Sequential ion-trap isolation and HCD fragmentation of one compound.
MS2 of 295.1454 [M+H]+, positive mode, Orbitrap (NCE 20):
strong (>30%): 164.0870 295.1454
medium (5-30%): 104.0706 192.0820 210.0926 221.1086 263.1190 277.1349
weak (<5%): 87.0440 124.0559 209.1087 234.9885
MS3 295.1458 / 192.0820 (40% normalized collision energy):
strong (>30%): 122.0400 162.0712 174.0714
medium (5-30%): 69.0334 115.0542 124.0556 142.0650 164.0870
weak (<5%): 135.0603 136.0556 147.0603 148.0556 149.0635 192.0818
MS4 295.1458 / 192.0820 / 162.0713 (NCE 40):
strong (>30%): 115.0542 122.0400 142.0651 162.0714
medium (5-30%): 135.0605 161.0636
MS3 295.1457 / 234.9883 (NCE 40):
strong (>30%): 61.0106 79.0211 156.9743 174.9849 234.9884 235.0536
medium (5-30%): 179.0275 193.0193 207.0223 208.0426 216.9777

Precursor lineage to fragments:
C15H20FN2O3+, minus C4H9NO2 gives C11H11FNO+, minus CH2O gives C10H9FN+
formula: C15H19FN2O3
smiles: COC(=O)CCNC(=O)C1CCN(c2ccccc2F)C1
